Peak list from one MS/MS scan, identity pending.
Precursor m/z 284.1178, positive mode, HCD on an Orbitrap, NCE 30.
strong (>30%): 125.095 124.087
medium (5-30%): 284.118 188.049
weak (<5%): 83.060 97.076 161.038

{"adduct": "[M+H]+", "formula": "C11H17N5O2S", "smiles": "CCn1cc(S(=O)(=O)Nc2c(C)c(C)nn2C)cn1"}
